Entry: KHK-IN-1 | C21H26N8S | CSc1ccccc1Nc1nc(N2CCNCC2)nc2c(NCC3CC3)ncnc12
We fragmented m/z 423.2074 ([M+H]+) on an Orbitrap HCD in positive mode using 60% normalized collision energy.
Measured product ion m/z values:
mz: 55.054 intensity: 100 ann: C4H7+; mz: 278.115 intensity: 55; mz: 252.099 intensity: 30 ann: C12H10N7+; mz: 326.118 intensity: 27 ann: C15H16N7S+; mz: 266.115 intensity: 17 ann: C13H12N7+; mz: 70.065 intensity: 17 ann: C4H8N+; mz: 300.103 intensity: 14; mz: 312.103 intensity: 14 ann: C14H14N7S+; mz: 292.131 intensity: 12; mz: 304.131 intensity: 11 ann: C16H14N7+; mz: 332.162 intensity: 11 ann: C18H18N7+; mz: 321.157 intensity: 11 ann: C16H17N8+
